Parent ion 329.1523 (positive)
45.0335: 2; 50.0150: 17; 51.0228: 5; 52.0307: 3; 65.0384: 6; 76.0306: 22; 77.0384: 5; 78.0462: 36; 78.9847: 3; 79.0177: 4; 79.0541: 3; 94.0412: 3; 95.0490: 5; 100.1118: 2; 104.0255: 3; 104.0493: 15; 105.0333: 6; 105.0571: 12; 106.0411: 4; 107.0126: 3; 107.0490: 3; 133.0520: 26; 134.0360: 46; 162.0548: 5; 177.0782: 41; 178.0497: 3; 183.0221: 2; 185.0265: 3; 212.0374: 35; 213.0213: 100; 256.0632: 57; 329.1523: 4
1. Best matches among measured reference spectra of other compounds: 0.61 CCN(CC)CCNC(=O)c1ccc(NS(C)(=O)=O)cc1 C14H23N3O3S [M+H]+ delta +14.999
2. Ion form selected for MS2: [M+H]+
3. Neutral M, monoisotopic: 328.1457
4. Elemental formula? C15H24N2O4S
5. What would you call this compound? tiapride
6. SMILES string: CCN(CC)CCNC(=O)c1cc(S(C)(=O)=O)ccc1OC
7. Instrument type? Orbitrap ID-X, MSn scans merged into one pseudo-MS2
8. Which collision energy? NCE 20/30/40/60 merged
